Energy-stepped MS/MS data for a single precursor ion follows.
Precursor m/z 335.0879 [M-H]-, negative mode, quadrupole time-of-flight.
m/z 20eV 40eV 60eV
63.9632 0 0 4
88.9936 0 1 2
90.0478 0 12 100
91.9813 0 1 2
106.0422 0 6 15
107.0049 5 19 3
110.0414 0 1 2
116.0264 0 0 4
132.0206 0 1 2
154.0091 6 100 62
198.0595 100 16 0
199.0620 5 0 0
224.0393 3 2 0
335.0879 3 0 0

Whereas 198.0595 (C9H12NO2S-) is the most intense fragment under gentle conditions, 90.0478 (C7H6-) prevails under harsh ones.
1. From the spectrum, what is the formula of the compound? C16H17FN2O3S
2. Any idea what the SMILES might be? CCNS(=O)(=O)c1ccc(CC(=O)Nc2cccc(F)c2)cc1
